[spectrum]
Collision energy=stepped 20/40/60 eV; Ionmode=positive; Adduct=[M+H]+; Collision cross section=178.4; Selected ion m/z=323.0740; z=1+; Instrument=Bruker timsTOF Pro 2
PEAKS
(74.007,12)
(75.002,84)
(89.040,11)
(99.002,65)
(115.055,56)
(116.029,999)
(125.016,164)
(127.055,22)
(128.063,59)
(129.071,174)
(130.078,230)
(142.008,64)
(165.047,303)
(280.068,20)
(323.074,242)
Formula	C14H15ClN4OS
Smiles	Cc1nnc(NC(=O)NC(c2ccc(Cl)cc2)C2CC2)s1
Name	1-[(4-chlorophenyl)(cyclopropyl)methyl]-3-(5-methyl-1,3,4-thiadiazol-2-yl)urea
